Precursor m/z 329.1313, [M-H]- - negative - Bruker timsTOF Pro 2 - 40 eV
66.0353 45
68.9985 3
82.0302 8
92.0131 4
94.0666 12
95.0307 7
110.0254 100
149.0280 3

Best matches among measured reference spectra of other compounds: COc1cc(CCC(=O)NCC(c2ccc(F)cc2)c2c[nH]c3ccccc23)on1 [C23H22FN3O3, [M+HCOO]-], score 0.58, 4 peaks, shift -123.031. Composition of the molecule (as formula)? C18H19FN2O3. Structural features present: amide; benzene ring; furan; aryl fluoride. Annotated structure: NC(=O)c1ccc(C(=O)NC(c2ccc(F)cc2)C2CCCC2)o1.
